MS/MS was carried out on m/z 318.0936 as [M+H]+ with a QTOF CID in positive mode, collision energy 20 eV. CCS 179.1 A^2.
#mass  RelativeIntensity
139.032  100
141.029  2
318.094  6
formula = C14H20ClNO3S
fragments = 139.032 C8H8Cl+
groups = sulfone; alcohol; secondary amine; benzene ring; aryl chloride
smiles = Cc1cc(Cl)ccc1CNCC1(O)CCS(=O)(=O)CC1
name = 4-({[(4-chloro-2-methylphenyl)methyl]amino}methyl)-4-hydroxy-1lambda6-thiane-1,1-dione
